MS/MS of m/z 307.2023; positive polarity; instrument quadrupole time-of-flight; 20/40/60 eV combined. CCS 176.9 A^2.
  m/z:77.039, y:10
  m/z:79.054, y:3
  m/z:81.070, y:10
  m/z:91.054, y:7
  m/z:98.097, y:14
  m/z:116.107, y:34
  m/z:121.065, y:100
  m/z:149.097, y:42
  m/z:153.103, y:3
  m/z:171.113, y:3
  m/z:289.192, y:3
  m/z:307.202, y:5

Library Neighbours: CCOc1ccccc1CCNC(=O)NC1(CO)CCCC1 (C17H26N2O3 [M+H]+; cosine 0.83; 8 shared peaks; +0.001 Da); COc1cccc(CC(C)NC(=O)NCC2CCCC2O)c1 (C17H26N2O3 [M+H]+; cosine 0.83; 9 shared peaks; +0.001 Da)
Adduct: [M+H]+
Neutral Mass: 306.1943
Formula: C17H26N2O3
Fragments: 149.097 C10H13O+; 121.065 C8H9O+; 116.107 C6H14NO+
Groups: alcohol, urea, benzene ring
Smiles: CCOc1ccc(CNC(=O)NCC2CCCC2O)cc1C
